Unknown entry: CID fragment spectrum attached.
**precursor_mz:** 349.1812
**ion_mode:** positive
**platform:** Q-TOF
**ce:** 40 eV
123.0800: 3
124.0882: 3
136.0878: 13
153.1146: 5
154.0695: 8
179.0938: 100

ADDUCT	[M+H]+
FORMULA	C16H24N6OS
SMILES	CC(C)(C)c1nc(CNC(=O)NCCc2nnc3n2CCC3)cs1
NAME	3-[(2-tert-butyl-1,3-thiazol-4-yl)methyl]-1-(2-{5H,6H,7H-pyrrolo[2,1-c][1,2,4]triazol-3-yl}ethyl)urea
